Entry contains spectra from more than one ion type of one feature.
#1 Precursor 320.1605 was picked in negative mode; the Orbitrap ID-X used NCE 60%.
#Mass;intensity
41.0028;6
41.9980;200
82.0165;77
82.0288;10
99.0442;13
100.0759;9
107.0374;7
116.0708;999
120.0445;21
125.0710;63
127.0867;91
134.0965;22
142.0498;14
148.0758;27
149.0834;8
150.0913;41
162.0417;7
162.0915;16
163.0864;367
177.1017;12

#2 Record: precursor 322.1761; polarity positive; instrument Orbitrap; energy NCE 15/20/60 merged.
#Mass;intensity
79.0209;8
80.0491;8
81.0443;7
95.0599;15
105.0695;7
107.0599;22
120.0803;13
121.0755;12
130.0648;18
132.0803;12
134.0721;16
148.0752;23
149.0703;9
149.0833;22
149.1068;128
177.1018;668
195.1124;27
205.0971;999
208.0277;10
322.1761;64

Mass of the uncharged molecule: 321.1678 from 320.1605 as [M-H]-; 321.1688 from 322.1761 as [M+H]+.
1. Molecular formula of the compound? C16H23N3O4
2. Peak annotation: from the [M+H]+ precursor, 205.0971 C11H13N2O2+; 177.1018 C10H13N2O+; 149.1068 C9H13N2+
3. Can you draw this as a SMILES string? CC(C)C(NC(=O)Cn1nc2c(cc1=O)CCCCC2)C(=O)O
